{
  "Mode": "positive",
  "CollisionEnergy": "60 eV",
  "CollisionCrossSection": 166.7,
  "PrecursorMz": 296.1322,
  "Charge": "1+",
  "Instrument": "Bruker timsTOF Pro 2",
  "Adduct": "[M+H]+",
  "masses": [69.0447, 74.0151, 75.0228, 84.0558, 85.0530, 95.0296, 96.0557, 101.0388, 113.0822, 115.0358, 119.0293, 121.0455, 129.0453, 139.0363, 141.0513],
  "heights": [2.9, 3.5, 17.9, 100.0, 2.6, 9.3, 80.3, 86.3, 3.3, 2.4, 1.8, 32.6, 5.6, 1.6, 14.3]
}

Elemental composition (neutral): C13H15F2N5O. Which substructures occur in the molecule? urea; benzene ring; aryl fluoride. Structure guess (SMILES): CC(NC(=O)NCc1ncnn1C)c1ccc(F)cc1F.
